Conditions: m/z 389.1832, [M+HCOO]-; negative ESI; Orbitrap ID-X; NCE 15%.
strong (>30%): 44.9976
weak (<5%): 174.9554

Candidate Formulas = C18H24N4O3 (+0.5 ppm), C14H29FO8 (+1.0 ppm), C13H25ClN8O (+2.9 ppm); 24 CHNOPSFCl formulas within 5 ppm
Formula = C18H24N4O3
Groups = tertiary amine, urea, pyridine, pyrrolidine, furan
Name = 3-{1-[(6-ETHOXYPYRIDIN-3-YL)METHYL]PYRROLIDIN-3-YL}-1-[(FURAN-2-YL)METHYL]UREA
Smiles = CCOc1ccc(CN2CCC(NC(=O)NCc3ccco3)C2)cn1
